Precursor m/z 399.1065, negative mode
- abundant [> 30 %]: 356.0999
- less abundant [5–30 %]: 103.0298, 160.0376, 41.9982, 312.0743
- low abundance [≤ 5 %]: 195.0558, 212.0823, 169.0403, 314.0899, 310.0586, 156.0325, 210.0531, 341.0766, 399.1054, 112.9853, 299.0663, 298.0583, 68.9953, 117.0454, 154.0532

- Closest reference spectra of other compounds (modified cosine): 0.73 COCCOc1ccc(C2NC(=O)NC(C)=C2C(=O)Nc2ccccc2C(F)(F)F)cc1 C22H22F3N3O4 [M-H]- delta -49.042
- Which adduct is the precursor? [M-H]-
- Molecular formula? C20H15F3N4O2
- Can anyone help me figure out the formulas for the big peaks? 356.0999 C19H13F3N3O-, 160.0376 C7H5F3N-, 103.0298 C6H3N2-
- Which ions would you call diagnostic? 41.9982 = cyanate
- Class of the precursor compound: Trifluoromethylbenzenes
- Please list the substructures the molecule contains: ketone; nitrile; urea; benzene ring; pyridine; trifluoromethyl
- Give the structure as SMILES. CC(=O)C1=C(C)N(c2cccc(C(F)(F)F)c2)C(=O)NC1c1ccc(C#N)nc1
- Which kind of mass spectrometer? Orbitrap ID-X
- Collision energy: stepped or merged NCE 15/20/60
